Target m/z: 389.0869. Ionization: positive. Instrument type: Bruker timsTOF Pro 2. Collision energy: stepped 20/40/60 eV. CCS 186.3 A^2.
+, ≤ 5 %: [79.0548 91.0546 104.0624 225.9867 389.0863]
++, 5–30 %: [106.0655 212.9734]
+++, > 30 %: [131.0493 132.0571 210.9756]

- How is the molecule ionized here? [M+H]+
- what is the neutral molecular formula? C19H21BrN2O2
- Proposed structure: CC(C(=O)NC1CCOc2ccc(Br)cc21)C(N)c1ccccc1
- Which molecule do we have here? 3-amino-N-(6-bromo-3,4-dihydro-2H-1-benzopyran-4-yl)-2-methyl-3-phenylpropanamide
